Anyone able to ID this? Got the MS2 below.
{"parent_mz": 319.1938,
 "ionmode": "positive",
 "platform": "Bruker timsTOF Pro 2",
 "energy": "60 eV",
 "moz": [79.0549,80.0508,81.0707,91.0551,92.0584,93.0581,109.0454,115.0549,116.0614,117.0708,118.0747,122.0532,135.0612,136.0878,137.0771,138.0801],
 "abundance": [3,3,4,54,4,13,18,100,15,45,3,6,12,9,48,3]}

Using [M+H]+, the arithmetic 319.1938 - 1.0073 gives 318.1865 Da for M.
Got 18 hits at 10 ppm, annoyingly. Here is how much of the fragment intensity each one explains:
C19H27ClN2 +0.8 ppm, 64%
C17H23FN4O +2.9 ppm, 94%
C17H26N4S -4.1 ppm, 67%
C20H22N4 +6.5 ppm, 67%
Peak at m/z 137.0771: consistent with C9H10F+ from C17H23FN4O, impossible for C20H22N4.
The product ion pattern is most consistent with C17H23FN4O (mass error +2.9 ppm, RDBE 8).
Reading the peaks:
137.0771 C9H10F+, loss of C8H14N4O
135.0612 C9H8F+, loss of C8H16N4O
122.0532 C8H7F+, loss of C9H17N4O
109.0454 C7H6F+, loss of C10H18N4O; fluorobenzyl
81.0707 C6H9+, loss of C11H15FN4O
Answer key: 4-({1-[(1R)-1-(4-fluoro-2-methylphenyl)ethyl]-1H-1,2,3-triazol-4-yl}methyl)piperidin-4-ol (C17H23FN4O); SMILES Cc1cc(F)ccc1C(C)n1cc(CC2(O)CCNCC2)nn1
